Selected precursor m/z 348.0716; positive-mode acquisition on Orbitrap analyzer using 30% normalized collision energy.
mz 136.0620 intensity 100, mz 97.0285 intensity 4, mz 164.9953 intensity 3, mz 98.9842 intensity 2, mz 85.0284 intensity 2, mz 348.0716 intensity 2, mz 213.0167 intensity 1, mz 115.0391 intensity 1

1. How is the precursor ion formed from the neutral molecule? [M+H]+
2. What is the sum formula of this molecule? C10H14N5O7P
3. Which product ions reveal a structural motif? 136.0620 = protonated adenine
4. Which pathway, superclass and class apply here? Carbohydrates > Nucleosides
5. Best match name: 3'-Adenylic acid
6. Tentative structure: Nc1ncnc2c1ncn2C1OC(CO)C(OP(=O)(O)O)C1O
7. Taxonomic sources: Homo sapiens, Escherichia coli
